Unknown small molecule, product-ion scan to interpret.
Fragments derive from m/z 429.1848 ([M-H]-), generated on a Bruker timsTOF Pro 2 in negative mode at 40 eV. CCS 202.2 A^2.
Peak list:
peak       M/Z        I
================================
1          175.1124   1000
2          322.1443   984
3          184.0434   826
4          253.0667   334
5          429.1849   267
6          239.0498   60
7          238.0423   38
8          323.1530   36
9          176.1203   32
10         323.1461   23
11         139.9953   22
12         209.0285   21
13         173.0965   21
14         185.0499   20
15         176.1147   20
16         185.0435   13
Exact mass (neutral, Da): 430.1926. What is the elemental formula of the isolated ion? C23H29N2O4S-. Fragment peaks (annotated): 239.0498 C10H11N2O3S-, 184.0434 C8H10NO2S-, 176.1203 C12H16O-, 175.1124 C12H15O-. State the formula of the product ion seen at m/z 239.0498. C10H11N2O3S-. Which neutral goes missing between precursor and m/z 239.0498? C13H18O. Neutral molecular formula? C23H30N2O4S. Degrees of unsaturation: 10. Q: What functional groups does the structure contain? amide; sulfonamide; benzene ring. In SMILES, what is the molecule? Cc1ccc(C2(C(=O)NC(C)c3ccc(S(=O)(=O)N(C)C)cc3)CCOCC2)cc1.
